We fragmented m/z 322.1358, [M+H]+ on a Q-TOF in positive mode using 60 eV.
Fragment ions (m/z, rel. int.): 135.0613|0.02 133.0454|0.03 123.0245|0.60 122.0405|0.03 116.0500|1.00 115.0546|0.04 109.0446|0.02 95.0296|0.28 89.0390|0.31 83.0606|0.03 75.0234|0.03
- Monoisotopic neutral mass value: 321.1277
- formula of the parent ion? C19H17FN3O+
- Fragmentation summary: 116.0500 C8H6N+; 115.0546 C9H7+; 95.0296 C6H4F+; 89.0390 C7H5+
- Fragment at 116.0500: C8H6N+
- What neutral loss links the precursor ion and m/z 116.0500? C11H11FN2O
- Is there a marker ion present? 109.0446 = fluorobenzyl
- What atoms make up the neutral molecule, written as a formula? C19H16FN3O
- What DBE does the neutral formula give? 13
- Functional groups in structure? secondary amine; nitrile; benzene ring; aryl fluoride
- Deduced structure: c1cc(F)ccc1-c1nc(CCNCc2ccc(C#N)cc2)co1
- Substance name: 4-[({2-[2-(4-fluorophenyl)-1,3-oxazol-4-yl]ethyl}amino)methyl]benzonitrile
